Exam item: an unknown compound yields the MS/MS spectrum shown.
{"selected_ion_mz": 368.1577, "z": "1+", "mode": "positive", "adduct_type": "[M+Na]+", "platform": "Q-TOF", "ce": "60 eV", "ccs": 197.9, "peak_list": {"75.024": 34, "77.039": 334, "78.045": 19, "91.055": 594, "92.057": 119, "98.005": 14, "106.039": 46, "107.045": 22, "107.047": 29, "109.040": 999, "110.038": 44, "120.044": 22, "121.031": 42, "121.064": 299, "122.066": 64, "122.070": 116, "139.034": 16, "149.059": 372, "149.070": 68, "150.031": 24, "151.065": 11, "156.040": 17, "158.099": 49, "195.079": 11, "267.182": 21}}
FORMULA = C18H23N3O4
SMILES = COc1cc(C(=O)N2CCOCC2c2noc(C(C)C)n2)ccc1C
NAME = 4-(3-methoxy-4-methylbenzoyl)-3-[5-(propan-2-yl)-1,2,4-oxadiazol-3-yl]morpholine
